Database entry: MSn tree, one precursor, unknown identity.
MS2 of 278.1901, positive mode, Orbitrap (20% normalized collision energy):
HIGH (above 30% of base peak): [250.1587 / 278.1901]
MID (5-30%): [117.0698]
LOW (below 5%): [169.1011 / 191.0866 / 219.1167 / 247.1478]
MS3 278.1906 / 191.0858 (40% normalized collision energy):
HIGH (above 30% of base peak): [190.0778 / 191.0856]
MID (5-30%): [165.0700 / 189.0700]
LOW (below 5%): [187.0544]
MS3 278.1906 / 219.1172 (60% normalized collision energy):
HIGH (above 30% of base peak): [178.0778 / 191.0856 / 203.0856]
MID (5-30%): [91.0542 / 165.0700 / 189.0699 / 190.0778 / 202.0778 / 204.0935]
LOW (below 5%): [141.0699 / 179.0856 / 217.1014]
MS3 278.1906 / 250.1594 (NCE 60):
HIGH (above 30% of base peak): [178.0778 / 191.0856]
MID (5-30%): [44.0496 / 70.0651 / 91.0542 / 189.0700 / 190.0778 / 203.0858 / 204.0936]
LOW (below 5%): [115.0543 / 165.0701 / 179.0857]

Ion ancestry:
C20H24N+, minus C5H13N gives C15H11+
C20H24N+, minus C3H9N gives C17H15+
C20H24N+, minus C2H4 gives C18H20N+
{"adduct": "[M+H]+", "formula": "C20H23N", "class": "Benzenoids / Anthracenes", "smiles": "CNCCCC12CCC(c3ccccc31)c1ccccc12", "name": "maprotiline"}
